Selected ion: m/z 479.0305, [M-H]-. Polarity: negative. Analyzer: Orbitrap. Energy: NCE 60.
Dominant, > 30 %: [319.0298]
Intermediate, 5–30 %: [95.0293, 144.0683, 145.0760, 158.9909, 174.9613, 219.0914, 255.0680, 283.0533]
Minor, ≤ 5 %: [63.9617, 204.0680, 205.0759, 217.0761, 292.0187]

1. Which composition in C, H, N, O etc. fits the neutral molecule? C21H18ClFN2O4S2
2. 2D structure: O=S(=O)(Nc1ccc2c(c1)N(S(=O)(=O)c1ccc(F)cc1)CCC2)c1ccccc1Cl
